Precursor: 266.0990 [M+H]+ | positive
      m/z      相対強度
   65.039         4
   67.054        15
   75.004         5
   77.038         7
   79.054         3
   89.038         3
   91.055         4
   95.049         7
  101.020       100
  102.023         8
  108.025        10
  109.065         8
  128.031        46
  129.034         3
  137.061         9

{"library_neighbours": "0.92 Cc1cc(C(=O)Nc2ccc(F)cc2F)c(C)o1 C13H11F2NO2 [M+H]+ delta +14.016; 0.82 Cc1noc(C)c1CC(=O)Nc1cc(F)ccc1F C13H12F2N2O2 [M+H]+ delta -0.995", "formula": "C14H13F2NO2", "fragments": "128.031 C6H4F2N+; 108.025 C6H3FN+; 67.054 C5H7+", "smiles": "Cc1oc(C)c(C(=O)Nc2ccc(F)cc2F)c1C", "instrument": "Bruker timsTOF Pro 2", "collision_energy": "60 eV", "ccs": "155.6"}
